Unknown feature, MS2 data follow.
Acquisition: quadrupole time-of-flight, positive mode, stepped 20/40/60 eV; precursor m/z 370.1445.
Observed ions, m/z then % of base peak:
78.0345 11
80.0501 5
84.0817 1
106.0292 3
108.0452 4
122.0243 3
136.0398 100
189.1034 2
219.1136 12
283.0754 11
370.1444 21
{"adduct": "[M+H]+", "formula": "C16H23N3O5S", "smiles": "COc1ncccc1C(=O)N1CCCC(S(=O)(=O)N2CCOCC2)C1"}
